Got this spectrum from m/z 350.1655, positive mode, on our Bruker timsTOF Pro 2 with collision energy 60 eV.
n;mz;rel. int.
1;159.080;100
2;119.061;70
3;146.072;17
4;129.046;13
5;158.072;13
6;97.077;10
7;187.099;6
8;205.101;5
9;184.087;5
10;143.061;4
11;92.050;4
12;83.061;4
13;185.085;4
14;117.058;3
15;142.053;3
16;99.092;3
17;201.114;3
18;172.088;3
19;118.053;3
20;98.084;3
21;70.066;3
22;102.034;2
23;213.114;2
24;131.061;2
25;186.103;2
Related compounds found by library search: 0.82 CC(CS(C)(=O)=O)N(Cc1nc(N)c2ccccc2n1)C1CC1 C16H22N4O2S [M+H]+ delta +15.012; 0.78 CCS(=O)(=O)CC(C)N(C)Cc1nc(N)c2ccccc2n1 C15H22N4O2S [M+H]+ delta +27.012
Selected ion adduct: [M+H]+
Q: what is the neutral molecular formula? C16H23N5O2S
Seeing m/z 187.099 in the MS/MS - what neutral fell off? C6H13NO2S
Structure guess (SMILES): CCCS(=O)(=O)N1CCN(Cc2nc(N)c3ccccc3n2)CC1
